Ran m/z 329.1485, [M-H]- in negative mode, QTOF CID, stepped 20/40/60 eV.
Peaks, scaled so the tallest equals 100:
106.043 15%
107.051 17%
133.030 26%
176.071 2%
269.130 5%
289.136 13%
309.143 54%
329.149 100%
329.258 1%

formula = C16H21F3N2O2
smiles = C1(C)(C)CN(CC(F)(F)F)CCN1C(=O)Cc1cccc(O)c1
